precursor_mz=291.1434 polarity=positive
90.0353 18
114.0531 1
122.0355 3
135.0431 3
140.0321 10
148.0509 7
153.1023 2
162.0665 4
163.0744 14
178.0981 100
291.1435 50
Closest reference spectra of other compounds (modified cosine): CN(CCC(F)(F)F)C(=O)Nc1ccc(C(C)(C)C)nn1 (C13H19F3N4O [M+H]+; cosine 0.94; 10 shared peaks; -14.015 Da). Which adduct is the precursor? [M+H]+. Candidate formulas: C13H22O7 (-1.5 ppm), C12H17F3N4O (+2.3 ppm), C9H19ClN8O (-3.1 ppm), C11H22ClF3N2O (-4.0 ppm), C9H18N6O5 (+7.8 ppm); 20 CHNOPSFCl formulas within 10 ppm. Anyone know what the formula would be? C12H17F3N4O. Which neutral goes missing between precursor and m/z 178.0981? C3H6F3N. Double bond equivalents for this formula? 5. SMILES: CN(CC(F)(F)F)C(=O)Nc1ccc(C(C)(C)C)nn1. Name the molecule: 1-(6-tert-butylpyridazin-3-yl)-3-methyl-3-(2,2,2-trifluoroethyl)urea. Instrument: Bruker timsTOF Pro 2. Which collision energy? 20/40/60 eV combined. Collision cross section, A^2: 166.5.
